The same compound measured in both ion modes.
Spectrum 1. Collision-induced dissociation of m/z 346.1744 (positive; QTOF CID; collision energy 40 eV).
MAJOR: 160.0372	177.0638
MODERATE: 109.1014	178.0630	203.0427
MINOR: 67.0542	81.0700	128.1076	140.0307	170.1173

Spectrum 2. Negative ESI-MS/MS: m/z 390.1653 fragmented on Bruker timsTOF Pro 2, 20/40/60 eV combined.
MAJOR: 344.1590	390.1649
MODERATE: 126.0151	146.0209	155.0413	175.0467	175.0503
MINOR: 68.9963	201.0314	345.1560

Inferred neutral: 345.1671 from 346.1744 as [M+H]+, 345.1671 from 390.1653 as [M+HCOO]-
- Formula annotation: C16H22F3N3O2
- What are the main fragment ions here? from the [M+HCOO]- precursor, 344.1590 C16H21F3N3O2-, 155.0413 C7H5F2N2-, 126.0151 C6H2F2N-, 68.9963 CF3-
- Inferred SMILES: C1(C)(C)CC(CNC(=O)NCc2cccc(C(F)(F)F)n2)CCO1
- Record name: 3-[(2,2-dimethyloxan-4-yl)methyl]-1-{[6-(trifluoromethyl)pyridin-2-yl]methyl}urea
